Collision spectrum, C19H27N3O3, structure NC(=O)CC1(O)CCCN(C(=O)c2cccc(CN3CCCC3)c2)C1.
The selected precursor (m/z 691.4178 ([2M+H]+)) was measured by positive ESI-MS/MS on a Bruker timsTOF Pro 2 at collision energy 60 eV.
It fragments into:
346.2128 -> 999 C19H28N3O3+
328.2036 -> 152 C19H26N3O2+
180.1504 -> 119
206.1186 -> 83 C12H16NO2+
188.1041 -> 62
257.1291 -> 61 C15H17N2O2+
134.0589 -> 55 C8H8NO+
141.1034 -> 45 C7H13N2O+
311.1755 -> 38 C19H23N2O2+
344.1970 -> 36 C19H26N3O3+
119.0492 -> 33 C8H7O+
